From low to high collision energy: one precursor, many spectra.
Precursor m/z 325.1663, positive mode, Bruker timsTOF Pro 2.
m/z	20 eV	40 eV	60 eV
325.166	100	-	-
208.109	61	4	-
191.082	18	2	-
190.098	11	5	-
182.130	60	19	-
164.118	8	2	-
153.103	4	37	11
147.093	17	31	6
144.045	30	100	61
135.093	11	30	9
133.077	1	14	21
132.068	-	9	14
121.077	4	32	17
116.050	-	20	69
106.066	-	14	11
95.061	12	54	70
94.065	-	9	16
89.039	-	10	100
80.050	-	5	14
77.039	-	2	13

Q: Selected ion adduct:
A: [M+H]+
Q: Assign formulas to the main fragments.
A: 208.109 C10H14N3O2+; 191.082 C10H11N2O2+; 190.098 C10H12N3O+; 182.130 C9H16N3O+; 153.103 C8H13N2O+; 147.093 C9H11N2+; 144.045 C9H6NO+; 135.093 C8H11N2+
Q: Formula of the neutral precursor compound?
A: C18H20N4O2
Q: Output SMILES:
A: Cn1cc(C2CN(C(=O)c3cc4ccccc4[nH]3)CC2CO)cn1
